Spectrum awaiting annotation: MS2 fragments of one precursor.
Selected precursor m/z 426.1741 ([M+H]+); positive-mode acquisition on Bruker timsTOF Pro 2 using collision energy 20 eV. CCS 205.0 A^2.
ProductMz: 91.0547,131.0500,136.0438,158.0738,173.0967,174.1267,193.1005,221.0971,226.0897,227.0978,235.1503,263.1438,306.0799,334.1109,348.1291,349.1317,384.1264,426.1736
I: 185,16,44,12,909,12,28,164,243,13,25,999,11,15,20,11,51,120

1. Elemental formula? C24H27NO4S
2. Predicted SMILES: CC(C)c1ccc2occ(CC(=O)N(Cc3ccccc3)C3CCS(=O)(=O)C3)c2c1
